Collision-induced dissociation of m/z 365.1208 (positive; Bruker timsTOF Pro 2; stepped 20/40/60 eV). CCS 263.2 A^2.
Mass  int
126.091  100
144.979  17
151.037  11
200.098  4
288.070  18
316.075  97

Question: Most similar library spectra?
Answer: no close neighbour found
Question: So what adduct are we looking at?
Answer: [M+NH4]+
Question: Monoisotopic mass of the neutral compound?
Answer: 347.0861
Question: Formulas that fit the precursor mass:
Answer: C14H21NO5S2 (+2.5 ppm), C17H18ClN3OS (+3.1 ppm), C8H14F4N7O2P (-3.7 ppm), C13H14N7O3P (-7.5 ppm), C15H17F3NO3P (-8.2 ppm); 88 CHNOPSFCl formulas within 10 ppm
Question: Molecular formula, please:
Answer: C14H21NO5S2
Question: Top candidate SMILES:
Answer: COCC1(C(=O)OC)CCCCN1S(=O)(=O)c1cc(C)cs1
